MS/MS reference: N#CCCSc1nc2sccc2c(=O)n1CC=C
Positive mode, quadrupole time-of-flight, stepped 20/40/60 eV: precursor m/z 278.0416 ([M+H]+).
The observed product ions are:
(79.0292, 3); (94.0655, 80); (95.9905, 7); (124.9928, 3); (126.0007, 6); (135.0051, 2); (150.9965, 7) [C6H3N2OS+]; (166.0317, 9); (167.9576, 43) [C6H2NOS2+]; (184.9851, 2) [C6H5N2OS2+]; (191.0272, 4) [C9H7N2OS+]; (225.0155, 100) [C9H9N2OS2+]; (227.0116, 8); (278.0413, 42) [C12H12N3OS2+]
CCS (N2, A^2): 155.5
